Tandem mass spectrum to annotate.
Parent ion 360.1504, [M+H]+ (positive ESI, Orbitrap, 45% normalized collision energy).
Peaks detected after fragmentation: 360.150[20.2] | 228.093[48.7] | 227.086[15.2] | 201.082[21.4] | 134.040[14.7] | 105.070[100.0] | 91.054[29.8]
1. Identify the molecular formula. C22H18FN3O
2. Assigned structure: O=C(CCc1ccccc1)Nc1c(-c2ccc(F)cc2)nc2ccccn12
3. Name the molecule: N-[2-(4-fluorophenyl)imidazo[1,2-a]pyridin-3-yl]-3-phenylpropanamide
